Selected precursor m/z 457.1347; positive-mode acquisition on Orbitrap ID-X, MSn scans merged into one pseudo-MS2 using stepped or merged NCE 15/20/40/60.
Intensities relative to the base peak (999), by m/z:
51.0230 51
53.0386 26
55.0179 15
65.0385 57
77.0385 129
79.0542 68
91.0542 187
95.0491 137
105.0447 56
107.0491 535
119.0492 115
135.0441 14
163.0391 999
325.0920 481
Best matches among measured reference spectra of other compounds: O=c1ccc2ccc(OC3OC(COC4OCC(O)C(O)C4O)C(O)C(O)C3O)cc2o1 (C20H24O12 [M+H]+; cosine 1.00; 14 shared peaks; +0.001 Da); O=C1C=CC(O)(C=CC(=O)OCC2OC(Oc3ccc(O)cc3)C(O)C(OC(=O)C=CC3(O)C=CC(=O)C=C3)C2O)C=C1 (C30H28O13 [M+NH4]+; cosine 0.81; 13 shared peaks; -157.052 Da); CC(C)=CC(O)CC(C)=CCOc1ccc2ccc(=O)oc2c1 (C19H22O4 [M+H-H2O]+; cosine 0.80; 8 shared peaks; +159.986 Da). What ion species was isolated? [M+H]+. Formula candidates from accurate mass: C14H23ClF2N8O3S (+0.8 ppm), C20H24O12 (+1.4 ppm), C12H25ClF3N6O5P (+2.1 ppm), C18H25F4N2O3PS (+3.2 ppm); 165 CHNOPSFCl formulas within 5 ppm. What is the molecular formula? C20H24O12. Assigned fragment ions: 325.0920 C15H17O8+; 163.0391 C9H7O3+; 119.0492 C8H7O+; 77.0385 C6H5+; 51.0230 C4H3+. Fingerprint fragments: 77.0385 = phenyl. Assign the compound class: Coumarin glycosides. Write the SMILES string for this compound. O=c1ccc2ccc(OC3OC(COC4OCC(O)(CO)C4O)C(O)C(O)C3O)cc2o1. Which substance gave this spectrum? apiosylskimmin. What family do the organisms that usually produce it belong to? Apiaceae.
